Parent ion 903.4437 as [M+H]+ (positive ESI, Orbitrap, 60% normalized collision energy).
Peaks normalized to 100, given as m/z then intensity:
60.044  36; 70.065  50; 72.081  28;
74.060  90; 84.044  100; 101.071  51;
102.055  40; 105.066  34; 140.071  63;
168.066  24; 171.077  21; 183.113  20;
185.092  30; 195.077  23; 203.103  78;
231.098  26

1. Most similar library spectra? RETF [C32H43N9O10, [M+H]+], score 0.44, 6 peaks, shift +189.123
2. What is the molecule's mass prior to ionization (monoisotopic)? 902.4345
3. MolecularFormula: C37H62N10O16
4. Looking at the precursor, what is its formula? C37H63N10O16+
5. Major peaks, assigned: 203.103 C8H15N2O4+, 140.071 C7H10NO2+, 102.055 C4H8NO2+, 101.071 C4H9N2O+, 84.044 C4H6NO+, 74.060 C3H8NO+, 70.065 C4H8N+, 60.044 C2H6NO+
6. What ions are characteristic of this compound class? 72.081 = valine immonium; 70.065 = pyrrolinium (proline/pyrrolidine immonium)
7. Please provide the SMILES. CC(NC(=O)C1CCCN1C(=O)C(C)NC(=O)C(NC(=O)C(CCC(N)=O)NC(=O)C(CO)NC(=O)C(NC(=O)C(CCC(=O)O)NC(=O)C(N)C(C)O)C(C)O)C(C)C)C(=O)O
8. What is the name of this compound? Rhodopsin Epitope Tag
